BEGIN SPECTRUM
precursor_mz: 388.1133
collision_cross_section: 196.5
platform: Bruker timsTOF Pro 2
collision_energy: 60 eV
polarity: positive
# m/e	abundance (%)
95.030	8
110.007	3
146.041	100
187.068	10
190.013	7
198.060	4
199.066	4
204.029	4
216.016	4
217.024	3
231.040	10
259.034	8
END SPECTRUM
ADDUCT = [M+H]+
FORMULA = C19H18FN3O3S
GROUPS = carboxylic acid; amide; benzene ring; thiophene; pyrazole; aryl fluoride
SMILES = Cc1nn(-c2ccc(F)cc2)c2sc(C(=O)N(C)C3CC(C(=O)O)C3)cc12
